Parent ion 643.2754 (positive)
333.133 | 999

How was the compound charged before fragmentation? [2M+Na]+. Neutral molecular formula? C17H18N4O2. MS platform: Bruker timsTOF Pro 2. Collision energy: 20 eV. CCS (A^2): 273.2.
